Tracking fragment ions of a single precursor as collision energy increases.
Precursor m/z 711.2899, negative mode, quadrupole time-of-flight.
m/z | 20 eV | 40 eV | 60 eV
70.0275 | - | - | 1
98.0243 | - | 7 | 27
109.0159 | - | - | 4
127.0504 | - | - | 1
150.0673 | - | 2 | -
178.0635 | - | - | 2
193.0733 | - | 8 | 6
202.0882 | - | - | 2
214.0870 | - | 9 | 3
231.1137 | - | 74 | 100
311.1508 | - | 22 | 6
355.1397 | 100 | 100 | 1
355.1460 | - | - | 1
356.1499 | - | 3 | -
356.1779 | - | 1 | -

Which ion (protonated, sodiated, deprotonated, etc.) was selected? [2M-H]-
Annotate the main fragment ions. 311.1508 C17H19N4O2-; 231.1137 C13H15N2O2-; 98.0243 C4H4NO2-
Provide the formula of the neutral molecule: C18H20N4O4
Best-matching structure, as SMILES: CC(c1ccccc1)N1CC(C(=O)Nc2ccn(CC(=O)O)n2)CC1=O
